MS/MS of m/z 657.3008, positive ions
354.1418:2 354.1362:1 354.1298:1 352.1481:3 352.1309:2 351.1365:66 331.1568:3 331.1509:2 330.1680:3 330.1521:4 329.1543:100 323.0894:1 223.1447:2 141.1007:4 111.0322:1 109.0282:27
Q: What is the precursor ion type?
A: [2M+H]+
Q: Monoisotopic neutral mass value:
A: 328.1457
Q: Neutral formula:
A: C15H24N2O4S
Q: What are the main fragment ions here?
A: 141.1007 C7H13N2O+, 109.0282 C6H5O2+
Q: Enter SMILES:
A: Cc1occc1C(=O)N1CCCC(CNS(=O)(=O)C(C)C)C1
Q: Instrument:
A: Bruker timsTOF Pro 2
Q: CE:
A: 40 eV
Q: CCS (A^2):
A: 243.0
